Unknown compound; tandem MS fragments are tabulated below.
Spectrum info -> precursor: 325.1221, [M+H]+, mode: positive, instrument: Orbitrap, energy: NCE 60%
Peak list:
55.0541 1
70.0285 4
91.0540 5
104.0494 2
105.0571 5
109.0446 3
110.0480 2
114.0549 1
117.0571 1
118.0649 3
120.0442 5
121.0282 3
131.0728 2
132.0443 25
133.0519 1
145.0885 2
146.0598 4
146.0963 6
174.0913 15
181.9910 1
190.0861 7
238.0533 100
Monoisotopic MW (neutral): 324.1144
Exercise: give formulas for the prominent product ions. 238.0533 C11H12NO3S+, 190.0861 C11H12NO2+, 174.0913 C11H12NO+, 146.0963 C10H12N+, 132.0443 C8H6NO+
Which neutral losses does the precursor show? C4H9NO (morpholine) to 238.0533
From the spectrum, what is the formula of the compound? C15H20N2O4S
Assigned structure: C1CCCN(c2ccc(C(=O)N3CCOCC3)cc2)S1(=O)=O
